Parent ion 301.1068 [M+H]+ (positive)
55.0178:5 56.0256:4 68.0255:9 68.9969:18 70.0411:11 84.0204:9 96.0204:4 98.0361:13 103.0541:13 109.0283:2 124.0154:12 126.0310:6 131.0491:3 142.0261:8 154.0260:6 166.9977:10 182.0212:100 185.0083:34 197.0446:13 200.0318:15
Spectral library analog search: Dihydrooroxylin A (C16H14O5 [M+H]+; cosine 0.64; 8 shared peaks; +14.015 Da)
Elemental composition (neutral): C17H16O5
Structure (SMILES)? COc1cc(O)c(O)c(OC)c1C(=O)C=Cc1ccccc1
MS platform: Orbitrap ID-X
Energy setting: 60% (normalized)
